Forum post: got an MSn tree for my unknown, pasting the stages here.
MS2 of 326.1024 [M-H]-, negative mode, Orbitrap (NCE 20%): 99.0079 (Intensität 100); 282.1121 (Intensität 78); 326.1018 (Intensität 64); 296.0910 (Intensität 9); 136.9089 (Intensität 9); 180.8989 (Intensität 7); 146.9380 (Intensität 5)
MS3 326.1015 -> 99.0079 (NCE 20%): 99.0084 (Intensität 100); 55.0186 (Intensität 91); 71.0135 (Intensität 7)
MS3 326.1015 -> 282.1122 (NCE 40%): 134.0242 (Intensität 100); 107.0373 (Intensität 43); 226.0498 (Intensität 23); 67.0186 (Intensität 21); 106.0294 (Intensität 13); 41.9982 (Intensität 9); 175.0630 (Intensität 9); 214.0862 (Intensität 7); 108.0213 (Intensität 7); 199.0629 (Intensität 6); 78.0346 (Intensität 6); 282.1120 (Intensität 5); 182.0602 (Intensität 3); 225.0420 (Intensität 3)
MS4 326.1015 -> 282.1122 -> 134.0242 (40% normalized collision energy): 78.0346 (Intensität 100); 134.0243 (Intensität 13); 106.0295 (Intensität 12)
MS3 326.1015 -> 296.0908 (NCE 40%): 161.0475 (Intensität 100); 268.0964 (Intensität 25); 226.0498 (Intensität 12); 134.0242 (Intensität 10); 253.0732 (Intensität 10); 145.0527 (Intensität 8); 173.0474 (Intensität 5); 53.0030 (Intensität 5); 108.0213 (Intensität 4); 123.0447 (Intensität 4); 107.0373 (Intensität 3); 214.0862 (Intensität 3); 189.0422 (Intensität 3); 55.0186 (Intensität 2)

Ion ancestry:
C18H16NO5- -(C14H13NO2)-> C4H3O3-
C18H16NO5- -(CO2)-> C17H16NO3- -(C10H12O)-> C7H4NO2-
C18H16NO5- -(CH2O)-> C17H14NO4-
{"formula": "C18H17NO5", "smiles": "COc1ccccc1Oc1ccc(N2CC(C(=O)O)CC2=O)cc1"}
